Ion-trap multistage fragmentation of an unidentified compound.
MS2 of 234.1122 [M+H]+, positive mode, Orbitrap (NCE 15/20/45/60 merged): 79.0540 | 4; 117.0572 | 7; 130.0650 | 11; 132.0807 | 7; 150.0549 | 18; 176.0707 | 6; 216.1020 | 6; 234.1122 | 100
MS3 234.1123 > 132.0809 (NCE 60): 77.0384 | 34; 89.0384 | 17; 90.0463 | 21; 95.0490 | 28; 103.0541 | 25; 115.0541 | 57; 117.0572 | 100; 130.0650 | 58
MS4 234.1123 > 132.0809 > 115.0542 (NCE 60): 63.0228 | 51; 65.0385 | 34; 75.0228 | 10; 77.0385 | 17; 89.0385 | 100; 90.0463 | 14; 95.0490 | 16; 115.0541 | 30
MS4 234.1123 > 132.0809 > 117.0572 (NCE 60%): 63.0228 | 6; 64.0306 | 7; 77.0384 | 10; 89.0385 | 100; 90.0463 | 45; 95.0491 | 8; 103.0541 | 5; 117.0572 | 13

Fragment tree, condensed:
C13H16NO3+ -(C4H6O3)-> C9H10N+ -(H3N)-> C9H7+
C13H16NO3+ -(C4H6O3)-> C9H10N+ -(CH3)-> C8H7N+
What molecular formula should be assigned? C13H15NO3
Inferred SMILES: O=C(O)c1ccc(N2CC3CCC(C2)O3)cc1
Molecule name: 4-{8-oxa-3-azabicyclo[3.2.1]octan-3-yl}benzoic acid
